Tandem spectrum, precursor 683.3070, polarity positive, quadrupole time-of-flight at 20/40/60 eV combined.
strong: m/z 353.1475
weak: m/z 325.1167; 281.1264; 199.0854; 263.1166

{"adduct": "[2M+Na]+", "neutral_mass": "330.1580", "formula": "C18H22N2O4", "smiles": "CCOC(=O)C1(C(=O)Nc2cccc(N3CCCC3=O)c2)CCC1", "name": "ethyl 1-{[3-(2-oxopyrrolidin-1-yl)phenyl]carbamoyl}cyclobutane-1-carboxylate"}
